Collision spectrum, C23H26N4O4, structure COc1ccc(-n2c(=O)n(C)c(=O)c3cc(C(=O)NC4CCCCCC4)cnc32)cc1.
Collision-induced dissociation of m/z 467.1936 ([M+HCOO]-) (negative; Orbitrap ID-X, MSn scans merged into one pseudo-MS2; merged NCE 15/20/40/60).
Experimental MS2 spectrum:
| m/z | rel. int. |
|---|---|
| 41.003 | 33 |
| 44.998 | 18 |
| 50.003 | 14 |
| 76.019 | 100 |
| 117.034 | 12 |
| 133.040 | 17 |
| 158.037 | 14 |
| 159.040 | 8 |
| 201.066 | 95 |
| 202.069 | 77 |
| 243.076 | 16 |
| 256.108 | 18 |
| 282.087 | 9 |
| 300.098 | 41 |
| 421.165 | 24 |
| 421.186 | 22 |
